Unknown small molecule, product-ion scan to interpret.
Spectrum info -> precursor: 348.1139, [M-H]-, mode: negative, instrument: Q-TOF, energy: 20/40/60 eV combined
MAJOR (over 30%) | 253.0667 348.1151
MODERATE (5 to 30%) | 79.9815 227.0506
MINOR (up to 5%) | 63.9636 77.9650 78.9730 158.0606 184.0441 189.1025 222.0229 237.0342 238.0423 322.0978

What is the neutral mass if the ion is [M-H]-? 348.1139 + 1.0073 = 349.1212 Da.
With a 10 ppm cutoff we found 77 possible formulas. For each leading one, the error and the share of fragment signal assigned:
C15H19N5O3S +0.9 ppm, 100%
C8H25ClN7O2PS -1.4 ppm, 96%
C15H17ClFN7 -1.8 ppm, 96%
C12H20FN5O4S -2.4 ppm, 100%
C13H24N3O4PS -3.8 ppm, 100%
Coverage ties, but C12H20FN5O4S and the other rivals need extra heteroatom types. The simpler C15H19N5O3S is right (+0.9 ppm; RDBE 9).
Subformula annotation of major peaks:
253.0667 C11H13N2O3S-, loss of C4H5N3
227.0506 C9H11N2O3S-, loss of C6H7N3
222.0229 C10H8NO3S-, loss of C5H10N4
184.0441 C8H10NO2S-, loss of C7H8N4O
79.9815 H2NO2S-, loss of C15H16N4O
Proposed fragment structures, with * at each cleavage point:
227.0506 *N(*)C(=O)c1cc(C)c(C)c(S(N)(=O)=O)c1
184.0441 *c1cc(C)c(C)c(S(N)(=O)=O)c1
79.9815 *S(N)(=O)=O
Our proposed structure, Cc1c(C)cc(C(=O)N2CCn3c(C)nnc3C2)cc1S(N)(=O)=O, matches the formula C15H19N5O3S.
